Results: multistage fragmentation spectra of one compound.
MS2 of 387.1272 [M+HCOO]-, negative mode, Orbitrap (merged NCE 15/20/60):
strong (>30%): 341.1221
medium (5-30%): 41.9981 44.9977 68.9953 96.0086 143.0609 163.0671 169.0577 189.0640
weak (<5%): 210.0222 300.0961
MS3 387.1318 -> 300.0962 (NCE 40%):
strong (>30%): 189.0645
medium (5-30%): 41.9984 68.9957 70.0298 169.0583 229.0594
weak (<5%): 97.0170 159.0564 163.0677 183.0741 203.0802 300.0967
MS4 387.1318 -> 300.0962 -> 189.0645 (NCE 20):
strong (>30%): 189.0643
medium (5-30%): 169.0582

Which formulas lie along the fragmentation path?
C16H18F3N4O4- -(C3H5NO2)-> C13H13F3N3O2- -(C5H5NO2)-> C8H8F3N2-
- Based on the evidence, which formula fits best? C15H17F3N4O2
- Resolved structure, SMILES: C(=O)(Cn1nc(C(F)(F)F)c2c1CCCC2)NCc1cc(C)no1
